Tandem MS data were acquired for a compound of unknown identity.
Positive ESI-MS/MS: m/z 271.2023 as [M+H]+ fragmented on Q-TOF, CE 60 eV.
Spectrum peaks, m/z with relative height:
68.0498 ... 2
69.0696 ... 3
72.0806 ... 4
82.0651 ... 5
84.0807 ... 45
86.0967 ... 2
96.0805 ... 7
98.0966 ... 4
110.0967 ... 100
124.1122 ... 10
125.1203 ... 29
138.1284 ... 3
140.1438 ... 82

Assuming [M+H]+, subtracting the adduct gives 271.2023 - 1.0073 = 270.1950 Da for the neutral.
Mass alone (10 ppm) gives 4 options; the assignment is C14H26N2O3, error +2.5 ppm, RDBE 3.
Here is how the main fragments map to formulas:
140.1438 C9H18N+, loss of C5H9NO3
125.1203 C8H15N+, loss of C6H12NO3
124.1122 C8H14N+, loss of C6H13NO3
110.0967 C7H12N+, loss of C7H15NO3
84.0807 C5H10N+, loss of C9H17NO3; tetrahydropyridinium (piperidine type)
Result: 2-[N,3-dimethyl-2-(piperidin-1-yl)butanamido]propanoic acid | C14H26N2O3 | CC(C)C(C(=O)N(C)C(C)C(=O)O)N1CCCCC1
